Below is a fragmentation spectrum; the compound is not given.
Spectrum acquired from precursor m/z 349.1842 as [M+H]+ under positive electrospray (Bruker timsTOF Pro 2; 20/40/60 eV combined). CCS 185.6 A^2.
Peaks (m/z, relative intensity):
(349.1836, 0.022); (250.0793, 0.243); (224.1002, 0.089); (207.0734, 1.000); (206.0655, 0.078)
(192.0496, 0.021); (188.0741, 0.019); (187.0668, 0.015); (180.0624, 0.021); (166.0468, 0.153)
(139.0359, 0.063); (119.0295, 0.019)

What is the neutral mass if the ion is [M+H]+? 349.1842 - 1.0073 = 348.1769 Da.
Candidates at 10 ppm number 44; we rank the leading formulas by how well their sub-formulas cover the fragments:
C18H22F2N4O +2.2 ppm, 99%
C13H28N6OS2 +0.9 ppm, 96%
C8H20F4N10O +3.3 ppm, 90%
Top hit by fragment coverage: C18H22F2N4O [+2.2 ppm, RDBE 9]
Fragment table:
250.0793 C12H10F2N3O+, loss of C6H13N
224.1002 C11H12F2N3+, loss of C7H11NO
207.0734 C11H9F2N2+, loss of C7H14N2O
206.0655 C11H8F2N2+, loss of C7H15N2O
Pieces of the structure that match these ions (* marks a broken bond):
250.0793 *C(=O)NC(c1ccc(F)c(F)c1)c1nccn1C
224.1002 *NC(c1ccc(F)c(F)c1)c1nccn1C
207.0734 *C(c1ccc(F)c(F)c1)c1nccn1C
206.0655 *C(c1ccc(F)c(F)c1)c1nccn1C
Spectrum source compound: Cn1ccnc1C(NC(=O)NCC1CCCC1)c1ccc(F)c(F)c1, C18H22F2N4O.
